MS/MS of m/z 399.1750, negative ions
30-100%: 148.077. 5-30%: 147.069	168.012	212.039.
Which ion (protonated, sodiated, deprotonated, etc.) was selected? [M-H]-. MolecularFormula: C22H28N2O3S. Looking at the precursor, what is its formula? C22H27N2O3S-. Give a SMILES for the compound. CC(=O)NCc1ccc(S(=O)(=O)NCC2(c3ccccc3)CCCCC2)cc1. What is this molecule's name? N-[(4-{[(1-phenylcyclohexyl)methyl]sulfamoyl}phenyl)methyl]acetamide. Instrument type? Bruker timsTOF Pro 2. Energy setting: 60 eV. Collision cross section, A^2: 204.9.
